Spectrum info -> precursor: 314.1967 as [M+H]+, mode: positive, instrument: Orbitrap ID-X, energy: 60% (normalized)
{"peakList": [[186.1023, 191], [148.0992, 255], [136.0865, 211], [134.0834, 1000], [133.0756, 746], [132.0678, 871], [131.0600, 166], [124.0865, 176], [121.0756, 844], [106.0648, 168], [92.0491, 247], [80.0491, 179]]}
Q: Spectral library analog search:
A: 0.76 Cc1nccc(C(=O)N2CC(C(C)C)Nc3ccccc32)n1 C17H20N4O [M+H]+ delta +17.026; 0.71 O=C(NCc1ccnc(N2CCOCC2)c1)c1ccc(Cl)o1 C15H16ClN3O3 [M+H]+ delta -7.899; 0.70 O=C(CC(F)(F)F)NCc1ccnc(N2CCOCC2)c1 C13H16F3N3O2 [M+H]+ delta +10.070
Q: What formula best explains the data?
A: C17H23N5O
Q: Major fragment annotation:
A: 148.0992 C9H12N2+, 134.0834 C8H10N2+, 133.0756 C8H9N2+, 132.0678 C8H8N2+, 121.0756 C7H9N2+
Q: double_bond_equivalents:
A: 9
Q: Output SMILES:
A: Cc1cnc(NCc2ccnc(N3CCOC(C)C3)c2)nc1C
